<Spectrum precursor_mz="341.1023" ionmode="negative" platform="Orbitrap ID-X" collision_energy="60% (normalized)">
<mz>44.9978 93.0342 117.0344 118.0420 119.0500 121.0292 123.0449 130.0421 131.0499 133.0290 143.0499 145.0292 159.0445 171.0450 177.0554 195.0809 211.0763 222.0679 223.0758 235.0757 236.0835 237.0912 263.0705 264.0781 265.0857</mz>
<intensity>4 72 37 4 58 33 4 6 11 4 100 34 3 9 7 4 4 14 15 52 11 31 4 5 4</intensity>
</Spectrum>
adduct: [M-H]-
candidate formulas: C14H19ClN4O4 (+0.3 ppm), C15H22F4S2 (-1.0 ppm), C19H18O6 (-2.2 ppm), C17H18ClF3N2 (-4.3 ppm); 43 CHNOPSFCl formulas within 5 ppm
formula: C19H18O6
class: Phenols / 1-hydroxy-2-unsubstituted benzenoids
smiles: COC(=O)C1C(c2ccc(O)cc2)C(C(=O)O)C1c1ccc(O)cc1
